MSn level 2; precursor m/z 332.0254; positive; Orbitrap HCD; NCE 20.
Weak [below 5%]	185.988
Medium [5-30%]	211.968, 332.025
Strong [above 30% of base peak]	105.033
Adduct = [M+H]+
Neutral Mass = 331.0182
Formula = C15H10ClN3O2S
Diagnostic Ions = 105.033 = benzoyl
Rdbe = 12
Groups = ketone, thioether, benzene ring, pyridine, aryl chloride
Smiles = c1ccccc1C(=O)CSc1nc(=O)n2cc(Cl)ccc2n1
Name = 7-chloro-2-[(2-oxo-2-phenylethyl)sulfanyl]-4H-pyrido[1,2-a][1,3,5]triazin-4-one
